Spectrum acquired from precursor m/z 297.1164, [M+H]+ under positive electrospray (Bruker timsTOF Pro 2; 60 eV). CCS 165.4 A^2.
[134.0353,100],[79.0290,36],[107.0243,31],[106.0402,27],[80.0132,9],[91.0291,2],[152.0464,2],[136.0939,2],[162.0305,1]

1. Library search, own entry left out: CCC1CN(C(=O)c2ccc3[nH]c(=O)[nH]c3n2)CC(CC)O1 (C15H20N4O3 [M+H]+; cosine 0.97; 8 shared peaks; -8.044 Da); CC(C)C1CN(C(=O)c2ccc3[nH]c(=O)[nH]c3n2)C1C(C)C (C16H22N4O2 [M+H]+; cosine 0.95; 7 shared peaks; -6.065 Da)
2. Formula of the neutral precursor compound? C13H14F2N4O2
3. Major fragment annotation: 134.0353 C6H4N3O+; 106.0402 C5H4N3+
4. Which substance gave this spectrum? 5-[4-(difluoromethyl)piperidine-1-carbonyl]-1H,2H,3H-imidazo[4,5-b]pyridin-2-one
5. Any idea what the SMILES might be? O=C(c1ccc2[nH]c(=O)[nH]c2n1)N1CCC(C(F)F)CC1
